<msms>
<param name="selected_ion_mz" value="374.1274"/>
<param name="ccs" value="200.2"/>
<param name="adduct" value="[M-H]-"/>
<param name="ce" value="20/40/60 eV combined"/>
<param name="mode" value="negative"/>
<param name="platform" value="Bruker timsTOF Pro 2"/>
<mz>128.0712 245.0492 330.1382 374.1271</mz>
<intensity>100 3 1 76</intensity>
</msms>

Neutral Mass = 375.1350
Candidate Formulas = C19H22ClN3O3 (-0.8 ppm), C20H17F4N3 (-3.2 ppm), C14H24F3NO5S (+5.2 ppm); 96 CHNOPSFCl formulas within 10 ppm
Formula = C19H22ClN3O3
Name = 1-{2-[1-(4-chlorophenyl)-3,5-dimethyl-1H-pyrazol-4-yl]acetyl}piperidine-4-carboxylic acid
Smiles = C1CN(C(=O)Cc2c(C)nn(-c3ccc(Cl)cc3)c2C)CCC1C(=O)O
